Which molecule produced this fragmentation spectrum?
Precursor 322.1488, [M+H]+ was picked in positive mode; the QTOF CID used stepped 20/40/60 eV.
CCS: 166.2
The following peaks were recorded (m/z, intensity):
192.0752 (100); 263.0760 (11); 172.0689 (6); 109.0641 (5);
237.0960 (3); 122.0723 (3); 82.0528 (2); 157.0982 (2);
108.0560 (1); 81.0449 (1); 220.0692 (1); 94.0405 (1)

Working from [M+H]+: M = 322.1488 - 1.0073 = 321.1415 Da.
Elemental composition C12H18F3N5O2 (+0.8 ppm, RDBE 5), picked from 30 formulas within 10 ppm.
MS2 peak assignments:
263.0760 C9H10F3N4O2+, loss of C3H9N
237.0960 C8H12F3N4O+, loss of C4H7NO
192.0752 C7H9F3N3+, loss of C5H10N2O2
Cleavage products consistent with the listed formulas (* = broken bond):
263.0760 *C(=O)NC(=O)C(C)Nc1ccn(CC(F)(F)F)n1
237.0960 *NC(=O)C(C)Nc1ccn(CC(F)(F)F)n1
192.0752 *C(C)Nc1ccn(CC(F)(F)F)n1
Confirmed: C(C)(Nc1ccn(CC(F)(F)F)n1)C(=O)NC(=O)NC(C)C (C12H18F3N5O2).
FYI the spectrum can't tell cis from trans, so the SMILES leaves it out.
